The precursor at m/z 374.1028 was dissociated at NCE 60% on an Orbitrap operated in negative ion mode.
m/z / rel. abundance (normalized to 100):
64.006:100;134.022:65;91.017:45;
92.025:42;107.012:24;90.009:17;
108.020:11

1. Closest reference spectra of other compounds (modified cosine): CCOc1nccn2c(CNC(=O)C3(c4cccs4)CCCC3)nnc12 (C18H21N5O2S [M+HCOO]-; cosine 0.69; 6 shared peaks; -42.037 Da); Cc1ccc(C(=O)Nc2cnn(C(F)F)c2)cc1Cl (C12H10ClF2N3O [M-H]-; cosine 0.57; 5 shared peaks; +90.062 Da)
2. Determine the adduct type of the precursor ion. [M+Cl]-
3. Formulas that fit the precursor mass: C17H17N5O3 (+0.8 ppm), C17H25NO2S2 (+2.1 ppm), C12H17F4N5O2 (+4.6 ppm); 24 CHNOPSFCl formulas within 5 ppm
4. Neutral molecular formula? C17H17N5O3
5. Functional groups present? amide, ketone, benzene ring
6. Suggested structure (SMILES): c1cn2c(CNC(=O)c3ccc(C(C)=O)cc3)nnc2c(OCC)n1
